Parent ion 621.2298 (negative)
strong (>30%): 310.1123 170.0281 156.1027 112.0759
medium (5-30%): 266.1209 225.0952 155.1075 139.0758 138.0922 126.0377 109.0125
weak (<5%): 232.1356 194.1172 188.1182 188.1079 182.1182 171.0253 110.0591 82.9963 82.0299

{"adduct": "[2M-H]-", "neutral_mass": "311.1191", "formula": "C15H21NO4S", "name": "3-[3-(5-methyloxolan-2-yl)propanamido]-3-(thiophen-2-yl)propanoic acid", "smiles": "CC1CCC(CCC(=O)NC(CC(=O)O)c2cccs2)O1", "instrument": "Bruker timsTOF Pro 2", "collision_energy": "60 eV", "ccs": "243.4"}
